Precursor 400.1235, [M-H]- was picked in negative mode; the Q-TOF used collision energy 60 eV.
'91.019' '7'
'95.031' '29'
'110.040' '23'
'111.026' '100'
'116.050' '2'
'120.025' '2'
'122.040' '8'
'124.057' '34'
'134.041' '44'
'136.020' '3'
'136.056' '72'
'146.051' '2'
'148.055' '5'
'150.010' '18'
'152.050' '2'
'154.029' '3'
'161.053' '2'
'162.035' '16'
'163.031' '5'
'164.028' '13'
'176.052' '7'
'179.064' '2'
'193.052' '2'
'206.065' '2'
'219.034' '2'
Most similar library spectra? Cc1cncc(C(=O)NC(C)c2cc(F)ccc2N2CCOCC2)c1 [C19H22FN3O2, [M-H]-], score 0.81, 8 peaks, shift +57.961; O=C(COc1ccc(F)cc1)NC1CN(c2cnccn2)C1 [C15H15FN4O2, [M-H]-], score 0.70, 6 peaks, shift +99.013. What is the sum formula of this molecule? C21H21ClFN3O2. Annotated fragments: 136.056 C8H7FN-; 134.041 C8H5FN-; 124.057 C7H7FN-; 110.040 C6H5FN-; 95.031 C6H4F-. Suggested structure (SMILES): O=C(NCCc1c[nH]c2cc(Cl)ccc12)c1cc(F)ccc1N1CCOCC1.
